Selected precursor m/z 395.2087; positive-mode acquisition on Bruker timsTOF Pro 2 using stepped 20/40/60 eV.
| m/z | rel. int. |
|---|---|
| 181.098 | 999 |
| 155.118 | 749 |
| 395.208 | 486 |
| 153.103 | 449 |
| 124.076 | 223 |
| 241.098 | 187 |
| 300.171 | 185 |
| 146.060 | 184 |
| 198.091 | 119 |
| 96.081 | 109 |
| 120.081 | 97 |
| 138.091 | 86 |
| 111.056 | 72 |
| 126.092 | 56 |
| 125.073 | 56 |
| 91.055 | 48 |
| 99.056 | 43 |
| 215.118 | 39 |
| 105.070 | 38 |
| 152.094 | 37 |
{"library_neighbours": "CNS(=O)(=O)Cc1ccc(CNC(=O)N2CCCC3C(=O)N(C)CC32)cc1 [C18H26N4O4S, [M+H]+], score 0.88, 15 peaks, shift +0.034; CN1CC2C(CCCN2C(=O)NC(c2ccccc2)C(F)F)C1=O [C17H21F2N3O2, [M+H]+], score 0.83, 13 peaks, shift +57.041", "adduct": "[M+H]+", "formula": "C22H26N4O3", "groups": "lactam, urea, benzene ring, pyridine, piperidine", "smiles": "CN1CC2C(CCCN2C(=O)NCc2ccc(Cn3ccccc3=O)cc2)C1=O"}
